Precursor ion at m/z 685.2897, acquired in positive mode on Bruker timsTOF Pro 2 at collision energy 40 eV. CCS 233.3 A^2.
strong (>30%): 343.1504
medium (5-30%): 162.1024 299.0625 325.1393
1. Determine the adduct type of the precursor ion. [2M+H]+
2. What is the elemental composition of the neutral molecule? C14H17F3N6O
3. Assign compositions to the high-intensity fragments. 162.1024 C9H12N3+
4. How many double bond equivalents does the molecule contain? 8
5. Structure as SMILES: Cn1cnnc1C1CC(O)C(CNc2nccc(C(F)(F)F)n2)C1
